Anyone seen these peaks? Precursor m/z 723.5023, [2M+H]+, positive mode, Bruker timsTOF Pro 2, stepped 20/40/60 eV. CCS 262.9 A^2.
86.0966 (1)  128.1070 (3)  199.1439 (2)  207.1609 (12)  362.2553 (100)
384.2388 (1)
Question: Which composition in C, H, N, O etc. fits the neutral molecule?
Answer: C19H31N5O2
Question: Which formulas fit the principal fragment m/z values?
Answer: 362.2553 C19H32N5O2+, 207.1609 C11H19N4+, 128.1070 C7H14NO+
Question: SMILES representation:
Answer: CCC(C)C(NC(C)=O)C(=O)N1CCn2c(C3CCCC3)nnc2C1C
